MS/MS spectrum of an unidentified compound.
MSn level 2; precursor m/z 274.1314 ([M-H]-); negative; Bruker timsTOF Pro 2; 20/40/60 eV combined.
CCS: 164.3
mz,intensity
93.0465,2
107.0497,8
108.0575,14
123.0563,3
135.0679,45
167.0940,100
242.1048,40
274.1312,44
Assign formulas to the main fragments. 242.1048 C12H12N5O-, 167.0940 C7H11N4O-, 135.0679 C6H7N4-, 123.0563 C6H7N2O-, 108.0575 C5H6N3-
In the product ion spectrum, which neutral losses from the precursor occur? CH4O (methanol) to 242.1048
Top-ranked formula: C13H17N5O2
Unsaturation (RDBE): 8
Detected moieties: amide; methoxy; pyrrolidine
Assigned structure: COC1CN(C(=O)c2[nH]ccc2C)CC1c1c[nH]nn1
